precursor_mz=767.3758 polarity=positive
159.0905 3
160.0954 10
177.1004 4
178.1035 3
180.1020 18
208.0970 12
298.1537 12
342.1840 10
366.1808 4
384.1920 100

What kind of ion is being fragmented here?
[2M+H]+
Which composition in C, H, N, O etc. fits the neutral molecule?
C21H25N3O4
The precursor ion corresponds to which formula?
C42H51N6O8+
Annotated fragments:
384.1920 C21H26N3O4+, 366.1808 C21H24N3O3+, 298.1537 C17H20N3O2+, 208.0970 C11H14NO3+, 180.1020 C10H14NO2+
Connectivity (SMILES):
O=C1CC2(CCCCC2)C(=O)N1CC(=O)N1c2ccccc2NC(=O)CC1C
Instrument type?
Bruker timsTOF Pro 2
Which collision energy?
stepped 20/40/60 eV
Collision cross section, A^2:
274.2
